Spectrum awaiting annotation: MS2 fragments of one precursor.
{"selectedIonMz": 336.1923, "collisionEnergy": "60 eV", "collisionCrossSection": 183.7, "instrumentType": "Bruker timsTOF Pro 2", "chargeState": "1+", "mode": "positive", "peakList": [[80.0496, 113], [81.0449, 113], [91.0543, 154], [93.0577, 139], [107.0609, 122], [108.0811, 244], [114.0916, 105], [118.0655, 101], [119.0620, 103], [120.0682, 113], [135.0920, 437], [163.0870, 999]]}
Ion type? [M+H]+
Neutral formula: C17H25N3O4
Elucidated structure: COC(=O)C(O)C1CCN(C(=O)c2n[nH]c3c2CCCCC3)CC1
